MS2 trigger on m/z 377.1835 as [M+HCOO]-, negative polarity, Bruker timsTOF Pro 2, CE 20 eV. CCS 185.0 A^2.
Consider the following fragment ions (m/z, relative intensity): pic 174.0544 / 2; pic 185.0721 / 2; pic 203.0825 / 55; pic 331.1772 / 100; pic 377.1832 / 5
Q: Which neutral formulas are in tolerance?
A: C17H24N4O3 (+1.4 ppm), C15H26F2N4S (+2.0 ppm), C15H29N2O4P (-3.6 ppm), C11H25N8O2P (+4.5 ppm); 25 CHNOPSFCl formulas within 10 ppm
Q: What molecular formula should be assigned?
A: C17H24N4O3
Q: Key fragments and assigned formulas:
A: 331.1772 C17H23N4O3-; 203.0825 C11H11N2O2-
Q: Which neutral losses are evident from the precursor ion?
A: CH2O2 (formic acid from the adduct) to 331.1772
Q: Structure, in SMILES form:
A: CNC(=O)c1cccc(CCNC(=O)N2CC(=O)N(C)C(C)C2)c1
